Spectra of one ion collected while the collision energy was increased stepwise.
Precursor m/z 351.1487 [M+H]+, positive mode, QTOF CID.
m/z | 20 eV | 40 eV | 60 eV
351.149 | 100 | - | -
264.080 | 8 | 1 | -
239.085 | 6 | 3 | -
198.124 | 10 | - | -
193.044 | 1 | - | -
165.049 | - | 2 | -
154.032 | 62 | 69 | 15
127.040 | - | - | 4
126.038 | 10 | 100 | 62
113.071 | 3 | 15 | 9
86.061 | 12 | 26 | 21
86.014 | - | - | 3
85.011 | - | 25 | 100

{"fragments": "154.032 C7H8NOS+, 126.038 C6H8NS+, 113.071 C5H9N2O+, 86.061 C4H8NO+", "formula": "C16H22N4O3S", "smiles": "Cc1nc(CC(=O)N2CCOCC2c2nnc(C(C)C)o2)c(C)s1"}
